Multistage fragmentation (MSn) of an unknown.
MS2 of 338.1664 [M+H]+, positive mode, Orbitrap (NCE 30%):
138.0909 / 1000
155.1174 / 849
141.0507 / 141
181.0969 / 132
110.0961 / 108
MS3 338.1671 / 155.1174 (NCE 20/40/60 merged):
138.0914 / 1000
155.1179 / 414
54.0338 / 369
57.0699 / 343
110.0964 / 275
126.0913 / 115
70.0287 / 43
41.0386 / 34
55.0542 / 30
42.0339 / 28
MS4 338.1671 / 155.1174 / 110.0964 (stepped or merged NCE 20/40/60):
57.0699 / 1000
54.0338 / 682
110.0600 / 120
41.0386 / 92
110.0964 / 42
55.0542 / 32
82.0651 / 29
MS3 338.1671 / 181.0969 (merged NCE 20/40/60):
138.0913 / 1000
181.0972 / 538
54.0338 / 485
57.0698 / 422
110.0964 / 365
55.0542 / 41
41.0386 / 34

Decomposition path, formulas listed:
C17H22F2N3O2+, minus C9H7F2NO gives C8H15N2O+, minus CH3NO gives C7H12N+
C17H22F2N3O2+, minus C8H9F2N gives C9H13N2O2+
1. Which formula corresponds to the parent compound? C17H21F2N3O2
2. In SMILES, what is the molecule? c1oc(CNC(=O)NC(C)c2cccc(F)c2F)nc1C(C)(C)C
3. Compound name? 3-[(4-tert-butyl-1,3-oxazol-2-yl)methyl]-1-[1-(2,3-difluorophenyl)ethyl]urea
